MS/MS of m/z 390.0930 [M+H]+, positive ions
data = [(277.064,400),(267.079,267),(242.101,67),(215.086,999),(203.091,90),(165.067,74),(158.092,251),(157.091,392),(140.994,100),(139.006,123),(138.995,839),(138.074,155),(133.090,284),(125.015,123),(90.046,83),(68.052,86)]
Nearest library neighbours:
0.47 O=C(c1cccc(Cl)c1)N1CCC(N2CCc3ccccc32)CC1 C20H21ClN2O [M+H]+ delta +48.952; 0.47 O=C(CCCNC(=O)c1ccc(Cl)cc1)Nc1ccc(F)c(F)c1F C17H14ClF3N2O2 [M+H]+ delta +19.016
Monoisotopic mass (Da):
389.0852
Possible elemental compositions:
C20H20ClNO3S (+1.2 ppm), C12H19Cl2F2N5O3 (+6.2 ppm), C14H20Cl2F3N3O2 (-7.1 ppm); 163 CHNOPSFCl formulas within 10 ppm
Neutral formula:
C20H20ClNO3S
Functional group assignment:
sulfone; aniline nitrogen; benzene ring; furan; aryl chloride
Tentative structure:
Cc1c(CS(C)(=O)=O)cccc1NCc1ccc(-c2ccccc2Cl)o1
MS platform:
Bruker timsTOF Pro 2
Energy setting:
60 eV
Collision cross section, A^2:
202.6
